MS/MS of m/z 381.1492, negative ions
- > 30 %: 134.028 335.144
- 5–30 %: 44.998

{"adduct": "[M+HCOO]-", "formula": "C17H24N2O3S", "precursor_ion": "C18H25N2O5S-", "fragments": "335.144 C17H23N2O3S-, 134.028 C4H8NO2S-", "groups": "sulfone; urea; benzene ring", "smiles": "c1ccccc1C(NC(=O)N1CCS(=O)(=O)CC1)C1CCCC1", "instrument": "Orbitrap ID-X", "collision_energy": "15% (normalized)"}
